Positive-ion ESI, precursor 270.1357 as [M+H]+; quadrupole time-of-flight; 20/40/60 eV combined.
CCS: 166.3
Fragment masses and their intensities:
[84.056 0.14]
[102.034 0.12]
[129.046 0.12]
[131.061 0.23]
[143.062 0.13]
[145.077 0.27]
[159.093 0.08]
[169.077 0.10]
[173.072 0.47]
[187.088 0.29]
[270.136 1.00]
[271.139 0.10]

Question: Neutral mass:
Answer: 269.1277
Question: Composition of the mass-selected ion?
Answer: C14H16N5O+
Question: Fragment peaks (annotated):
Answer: 187.088 C11H11N2O+; 173.072 C10H9N2O+; 145.077 C9H9N2+; 143.062 C9H7N2+; 131.061 C8H7N2+; 129.046 C8H5N2+; 102.034 C7H4N+; 84.056 C3H6N3+
Question: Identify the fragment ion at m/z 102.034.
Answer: C7H4N+
Question: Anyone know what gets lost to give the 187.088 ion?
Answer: C3H5N3
Question: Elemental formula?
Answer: C14H15N5O
Question: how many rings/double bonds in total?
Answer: 10
Question: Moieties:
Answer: aniline nitrogen; nitrile; benzene ring; morpholine
Question: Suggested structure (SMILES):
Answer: Cn1cnnc1C1CN(c2ccc(C#N)cc2)CCO1
